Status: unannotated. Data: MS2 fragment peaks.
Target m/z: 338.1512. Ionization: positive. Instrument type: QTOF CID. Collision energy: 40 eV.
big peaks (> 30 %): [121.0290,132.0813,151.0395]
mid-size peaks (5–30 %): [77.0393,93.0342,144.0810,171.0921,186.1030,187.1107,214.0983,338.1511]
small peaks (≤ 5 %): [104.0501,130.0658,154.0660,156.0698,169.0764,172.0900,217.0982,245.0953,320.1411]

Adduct [M+H]+ -> M = 338.1512 - 1.0073 = 337.1439 Da
Mass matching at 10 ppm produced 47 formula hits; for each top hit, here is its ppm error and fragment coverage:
C16H20FN3O4 +0.4 ppm, 100%
C12H19N9OS +1.8 ppm, 100%
C19H19N3O3 +3.8 ppm, 100%
C9H17F2N9O3 +5.0 ppm, 99%
C13H20N7O2P +6.9 ppm, 100%
Rather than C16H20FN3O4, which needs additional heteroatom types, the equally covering C19H19N3O3 is selected (+3.8 ppm, RDBE 12).
Consistent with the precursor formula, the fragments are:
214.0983 C12H12N3O+, loss of C7H8O2
186.1030 C11H12N3+, loss of C8H8O3
171.0921 C11H11N2+, loss of C8H9NO3
151.0395 C8H7O3+, loss of C11H13N3
121.0290 C7H5O2+, loss of C12H15N3O
Possible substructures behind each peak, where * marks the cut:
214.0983 *C(=O)Nc1cnn(-c2ccccc2)c1CC
186.1030 *Nc1cnn(-c2ccccc2)c1CC
171.0921 *c1cnn(-c2ccccc2)c1CC
151.0395 *C(=O)c1occ2c1CCOC2
The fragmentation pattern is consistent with CCc1c(NC(=O)c2occ3c2CCOC3)cnn1-c1ccccc1, formula C19H19N3O3.
